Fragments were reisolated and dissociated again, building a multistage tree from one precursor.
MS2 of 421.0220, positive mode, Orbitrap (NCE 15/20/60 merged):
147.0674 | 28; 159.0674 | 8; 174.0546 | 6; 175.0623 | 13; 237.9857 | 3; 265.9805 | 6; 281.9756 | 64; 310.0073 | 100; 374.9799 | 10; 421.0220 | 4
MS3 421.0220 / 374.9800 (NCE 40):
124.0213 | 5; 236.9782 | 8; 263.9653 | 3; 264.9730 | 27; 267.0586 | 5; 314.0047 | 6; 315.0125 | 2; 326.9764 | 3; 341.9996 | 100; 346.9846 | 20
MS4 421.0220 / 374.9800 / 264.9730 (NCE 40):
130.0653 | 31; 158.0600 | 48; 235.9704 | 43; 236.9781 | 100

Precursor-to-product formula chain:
C18H18BrN2O3S+, minus C2H6O gives C16H12BrN2O2S+, minus C5H4NS gives C11H8BrNO2+
Adduct	[M+H]+
Formula	C18H17BrN2O3S
Smiles	CCOC(=O)c1c(CSc2ccccn2)n(C)c2cc(Br)c(O)cc12
Name	ethyl 6-bromo-5-hydroxy-1-methyl-2-[(pyridin-2-ylsulfanyl)methyl]-1H-indole-3-carboxylate
